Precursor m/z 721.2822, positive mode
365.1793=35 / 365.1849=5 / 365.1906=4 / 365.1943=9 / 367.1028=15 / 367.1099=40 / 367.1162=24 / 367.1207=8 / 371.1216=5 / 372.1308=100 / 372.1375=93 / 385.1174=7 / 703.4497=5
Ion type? [2M+Na]+. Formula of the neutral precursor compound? C17H23N3O3S. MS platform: Bruker timsTOF Pro 2. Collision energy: 20 eV. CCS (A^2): 265.9.
